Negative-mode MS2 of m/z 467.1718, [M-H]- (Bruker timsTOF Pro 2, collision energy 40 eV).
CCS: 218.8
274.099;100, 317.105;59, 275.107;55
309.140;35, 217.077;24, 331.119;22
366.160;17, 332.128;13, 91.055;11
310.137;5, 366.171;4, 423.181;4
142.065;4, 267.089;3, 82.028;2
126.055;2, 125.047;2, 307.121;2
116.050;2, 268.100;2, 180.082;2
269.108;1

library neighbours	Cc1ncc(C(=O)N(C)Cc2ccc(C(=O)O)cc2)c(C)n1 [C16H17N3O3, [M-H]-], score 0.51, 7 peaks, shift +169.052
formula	C27H24N4O4
fragments	331.119 C19H15N4O2-; 317.105 C18H13N4O2-; 274.099 C17H12N3O-
smiles	Cn1cc(C=C2CN(Cc3ccccc3)Cc3c2nc2ccccc2c3C(=O)O)c(=O)n(C)c1=O
